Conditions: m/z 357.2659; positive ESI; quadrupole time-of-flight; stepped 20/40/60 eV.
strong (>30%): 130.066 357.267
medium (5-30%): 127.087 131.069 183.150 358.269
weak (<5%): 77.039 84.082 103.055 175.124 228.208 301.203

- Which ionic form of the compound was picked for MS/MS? [M+H]+
- Neutral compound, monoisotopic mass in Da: 356.2576
- Top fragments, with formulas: 183.150 C10H19N2O+; 130.066 C9H8N+; 127.087 C6H11N2O+
- Fingerprint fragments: 84.082 = tetrahydropyridinium (piperidine type)
- Formula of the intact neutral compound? C21H32N4O
- Suggested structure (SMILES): CCN(Cc1ccc2[nH]ccc2c1)C(=O)NC1CCN(C(C)(C)C)CC1
